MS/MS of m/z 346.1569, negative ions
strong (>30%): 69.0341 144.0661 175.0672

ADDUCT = [M-H]-
FORMULA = C18H22FN3O3
FRAGMENTS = 175.0672 C10H8FN2-, 144.0661 C6H10NO3-, 69.0341 C4H5O-
SMILES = C1COCCC1(O)C(=O)NC(C)c1cnn(-c2ccc(F)cc2)c1C
INSTRUMENT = Orbitrap ID-X
COLLISION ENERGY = NCE 45
